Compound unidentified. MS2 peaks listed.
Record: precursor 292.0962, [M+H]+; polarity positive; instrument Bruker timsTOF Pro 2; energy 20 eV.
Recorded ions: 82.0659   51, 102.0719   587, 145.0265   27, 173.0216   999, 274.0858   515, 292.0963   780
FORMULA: C13H13F4NO2
SMILES: O=C(c1cccc(C(F)(F)F)c1)N1CC(F)CC1CO
